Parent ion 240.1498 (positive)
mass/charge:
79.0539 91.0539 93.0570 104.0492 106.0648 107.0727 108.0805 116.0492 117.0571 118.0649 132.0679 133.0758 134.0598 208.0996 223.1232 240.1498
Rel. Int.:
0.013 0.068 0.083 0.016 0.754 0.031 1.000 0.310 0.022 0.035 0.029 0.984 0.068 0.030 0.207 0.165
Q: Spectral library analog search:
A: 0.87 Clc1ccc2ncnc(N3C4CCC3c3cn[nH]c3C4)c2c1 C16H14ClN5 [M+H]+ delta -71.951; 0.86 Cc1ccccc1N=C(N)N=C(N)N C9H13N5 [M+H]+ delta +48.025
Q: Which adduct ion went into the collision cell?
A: [M+H]+
Q: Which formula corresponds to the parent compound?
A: C15H17N3
Q: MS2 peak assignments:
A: 223.1232 C15H15N2+, 133.0758 C8H9N2+, 118.0649 C8H8N+, 116.0492 C8H6N+, 108.0805 C7H10N+, 106.0648 C7H8N+, 93.0570 C6H7N+, 91.0539 C7H7+
Q: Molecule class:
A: Benzenoids > Benzene and substituted derivatives > Toluenes
Q: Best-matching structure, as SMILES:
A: Cc1ccccc1N=C(N)Nc1ccccc1C
Q: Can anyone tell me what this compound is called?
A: 1,3-Di-o-tolylguanidine
Q: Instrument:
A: Orbitrap ID-X
Q: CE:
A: NCE 45%
